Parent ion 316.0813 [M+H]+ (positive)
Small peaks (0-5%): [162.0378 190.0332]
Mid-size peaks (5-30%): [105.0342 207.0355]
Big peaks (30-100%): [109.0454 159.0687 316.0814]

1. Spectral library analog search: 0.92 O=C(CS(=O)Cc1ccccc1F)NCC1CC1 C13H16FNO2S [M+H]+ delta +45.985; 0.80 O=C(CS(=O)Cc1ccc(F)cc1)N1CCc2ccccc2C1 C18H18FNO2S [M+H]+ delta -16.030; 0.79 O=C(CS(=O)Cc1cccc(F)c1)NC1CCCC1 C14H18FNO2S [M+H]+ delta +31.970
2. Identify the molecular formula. C17H14FNO2S
3. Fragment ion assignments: 207.0355 C10H9NO2S+; 109.0454 C7H6F+
4. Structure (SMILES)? O=S(Cc1cccc(F)c1)Cc1cc(-c2ccccc2)on1
5. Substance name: 3-{[(3-fluorophenyl)methanesulfinyl]methyl}-5-phenyl-1,2-oxazole
6. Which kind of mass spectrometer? Bruker timsTOF Pro 2
7. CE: 20 eV
8. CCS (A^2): 167.2
